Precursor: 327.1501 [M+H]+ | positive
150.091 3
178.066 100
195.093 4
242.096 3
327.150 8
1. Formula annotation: C19H19FN2O2
2. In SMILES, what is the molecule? O=C(CCc1ccccc1)NC1CC(=O)N(c2ccc(F)cc2)C1
3. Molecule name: N-[1-(4-fluorophenyl)-5-oxopyrrolidin-3-yl]-3-phenylpropanamide
4. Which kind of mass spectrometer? Orbitrap ID-X
5. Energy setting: 20% (normalized)
